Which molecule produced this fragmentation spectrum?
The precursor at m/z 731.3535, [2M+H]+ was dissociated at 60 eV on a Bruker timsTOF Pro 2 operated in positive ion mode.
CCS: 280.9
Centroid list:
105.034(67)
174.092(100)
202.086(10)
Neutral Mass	365.1739
Precursor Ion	C42H47N6O6+
Fragments	202.086 C12H12NO2+; 174.092 C11H12NO+; 105.034 C7H5O+
Diagnostic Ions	105.034 = benzoyl
Formula	C21H23N3O3
Rdbe	12
Groups	amide; benzene ring; pyrrolidine
Smiles	CCNC(=O)c1ccc(NC(=O)C2CCCN2C(=O)c2ccccc2)cc1
